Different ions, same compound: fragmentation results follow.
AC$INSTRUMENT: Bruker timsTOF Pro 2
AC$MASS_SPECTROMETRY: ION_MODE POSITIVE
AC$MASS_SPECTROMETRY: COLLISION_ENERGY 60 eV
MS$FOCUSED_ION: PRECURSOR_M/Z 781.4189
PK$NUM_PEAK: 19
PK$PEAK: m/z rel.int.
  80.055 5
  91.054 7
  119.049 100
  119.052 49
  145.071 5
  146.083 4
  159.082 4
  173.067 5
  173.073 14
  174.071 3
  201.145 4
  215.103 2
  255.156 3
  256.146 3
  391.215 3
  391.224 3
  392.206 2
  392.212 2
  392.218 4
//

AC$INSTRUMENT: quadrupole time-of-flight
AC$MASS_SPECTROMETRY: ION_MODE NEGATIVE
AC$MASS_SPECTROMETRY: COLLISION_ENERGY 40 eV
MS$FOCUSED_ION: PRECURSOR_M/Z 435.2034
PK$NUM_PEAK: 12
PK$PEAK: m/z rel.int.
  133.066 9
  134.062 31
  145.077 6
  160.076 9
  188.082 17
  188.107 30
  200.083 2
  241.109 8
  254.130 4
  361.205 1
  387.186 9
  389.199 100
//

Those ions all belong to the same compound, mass 390.2058 from 781.4189 as [2M+H]+, 390.2052 from 435.2034 as [M+HCOO]-.
{"formula": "C23H26N4O2", "fragments": "from the [2M+H]+ precursor, 391.215 C23H27N4O2+, 173.073 C10H9N2O+, 119.049 C8H7O+, 91.054 C7H7+", "smiles": "Cc1cccc(C(=O)NC2CCN(C(=O)c3cc(C#N)cc(N(C)C)c3)CC2)c1", "name": "N-{1-[3-cyano-5-(dimethylamino)benzoyl]piperidin-4-yl}-3-methylbenzamide"}
